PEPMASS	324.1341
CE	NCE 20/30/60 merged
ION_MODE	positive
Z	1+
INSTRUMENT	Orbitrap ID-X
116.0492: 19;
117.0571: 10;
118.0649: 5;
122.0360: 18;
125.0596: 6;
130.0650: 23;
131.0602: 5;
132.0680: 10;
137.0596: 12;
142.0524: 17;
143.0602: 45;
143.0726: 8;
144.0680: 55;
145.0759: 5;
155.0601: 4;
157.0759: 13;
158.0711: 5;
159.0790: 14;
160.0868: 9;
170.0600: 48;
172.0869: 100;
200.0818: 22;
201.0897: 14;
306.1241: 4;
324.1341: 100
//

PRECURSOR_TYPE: [M+H]+. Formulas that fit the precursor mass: C10H18F5N3O3 (0.0 ppm), C18H17N3O3 (-0.5 ppm), C10H19ClFN7O2 (-1.4 ppm), C13H26ClN3S2 (+3.6 ppm), C11H14FN9O2 (+4.3 ppm); 22 CHNOPSFCl formulas within 5 ppm. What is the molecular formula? C18H17N3O3. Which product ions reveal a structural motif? 130.0650 = indolylmethyl (quinolinium). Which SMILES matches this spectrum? COc1ccccc1OCC(=O)NN=Cc1c[nH]c2ccccc12. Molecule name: N'-[(E)-1H-indol-3-ylmethylidene]-2-(2-methoxyphenoxy)acetohydrazide.
